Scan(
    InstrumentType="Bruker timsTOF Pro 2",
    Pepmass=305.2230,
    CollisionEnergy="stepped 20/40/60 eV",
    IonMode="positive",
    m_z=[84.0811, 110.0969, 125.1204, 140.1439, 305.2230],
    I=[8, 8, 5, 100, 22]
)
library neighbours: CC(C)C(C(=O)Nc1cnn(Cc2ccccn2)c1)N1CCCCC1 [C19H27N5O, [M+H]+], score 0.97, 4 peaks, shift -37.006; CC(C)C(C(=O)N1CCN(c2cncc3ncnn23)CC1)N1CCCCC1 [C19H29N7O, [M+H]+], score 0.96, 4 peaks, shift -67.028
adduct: [M+H]+
candidate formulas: C15H29FN2O3 (-1.6 ppm), C18H28N2O2 (+2.1 ppm), C13H29ClN6 (+4.9 ppm), C15H32N2O2S (-9.0 ppm); 9 CHNOPSFCl formulas within 10 ppm
formula: C18H28N2O2
smiles: c1ccc(CNC(=O)C(C(C)C)N2CCCCC2)cc1CO
